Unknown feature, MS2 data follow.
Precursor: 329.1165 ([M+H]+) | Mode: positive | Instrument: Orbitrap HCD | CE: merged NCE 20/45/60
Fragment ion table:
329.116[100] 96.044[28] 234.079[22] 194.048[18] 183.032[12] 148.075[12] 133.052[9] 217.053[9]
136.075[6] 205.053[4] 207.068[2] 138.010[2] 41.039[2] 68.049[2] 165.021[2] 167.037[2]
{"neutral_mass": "328.1091", "fragments": "234.079 C12H13ClN3+; 217.053 C12H10ClN2+; 205.053 C11H10ClN2+; 194.048 C9H9ClN3+; 148.075 C9H10NO+; 136.075 C8H10NO+; 96.044 C5H6NO+", "formula": "C17H17ClN4O", "smiles": "Cc1nc(N2CC(COc3cccnc3)C2)c(C#N)c(C)c1Cl"}
